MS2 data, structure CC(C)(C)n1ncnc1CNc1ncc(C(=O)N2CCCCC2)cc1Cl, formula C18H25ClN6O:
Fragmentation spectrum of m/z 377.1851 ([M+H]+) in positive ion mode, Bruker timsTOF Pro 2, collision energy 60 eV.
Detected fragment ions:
mz=82.040 int=0.17 C3H4N3+ | mz=84.081 int=0.30 C5H10N+ | mz=97.051 int=0.16 C3H5N4+ | mz=111.995 int=0.13 C5H3ClN+ | mz=127.006 int=0.18 C5H4ClN2+ | mz=155.001 int=1.00 C6H4ClN2O+ | mz=157.017 int=0.11 C6H6ClN2O+ | mz=167.001 int=0.38 C7H4ClN2O+ | mz=169.017 int=0.50 C7H6ClN2O+ | mz=236.034 int=0.40 C9H7ClN5O+ | mz=238.075 int=0.10 C11H13ClN3O+ | mz=252.090 int=0.23 C12H15ClN3O+.
